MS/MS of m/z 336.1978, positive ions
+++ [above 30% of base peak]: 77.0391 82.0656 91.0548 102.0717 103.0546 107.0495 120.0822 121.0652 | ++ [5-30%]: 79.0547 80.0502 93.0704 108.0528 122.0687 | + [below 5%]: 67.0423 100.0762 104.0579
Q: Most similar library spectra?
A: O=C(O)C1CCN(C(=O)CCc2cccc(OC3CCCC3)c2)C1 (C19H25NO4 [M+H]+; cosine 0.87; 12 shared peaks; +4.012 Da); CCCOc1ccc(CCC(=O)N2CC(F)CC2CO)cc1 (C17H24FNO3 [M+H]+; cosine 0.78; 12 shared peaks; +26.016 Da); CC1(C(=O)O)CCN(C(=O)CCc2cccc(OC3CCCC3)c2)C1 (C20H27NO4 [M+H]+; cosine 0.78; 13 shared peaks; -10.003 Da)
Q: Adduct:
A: [M+H]+
Q: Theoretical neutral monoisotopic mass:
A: 335.1897
Q: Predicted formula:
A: C19H26FNO3
Q: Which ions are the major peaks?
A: 121.0652 C8H9O+, 107.0495 C7H7O+, 102.0717 C5H9FN+
Q: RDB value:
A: 7
Q: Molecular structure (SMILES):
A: O=C(CCc1cccc(OC2CCCC2)c1)N1CC(F)CC1CO
Q: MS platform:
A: Bruker timsTOF Pro 2
Q: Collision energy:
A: 60 eV
Q: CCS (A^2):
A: 175.3
